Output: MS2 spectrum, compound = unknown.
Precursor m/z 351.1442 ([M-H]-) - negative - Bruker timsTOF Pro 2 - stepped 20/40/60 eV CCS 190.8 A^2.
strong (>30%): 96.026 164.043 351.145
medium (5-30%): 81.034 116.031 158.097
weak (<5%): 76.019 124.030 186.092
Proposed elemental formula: C17H19F3N4O. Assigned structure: CC1(C)CC(NC(=O)Nc2ccn(CC(F)(F)F)n2)c2ccccc21.
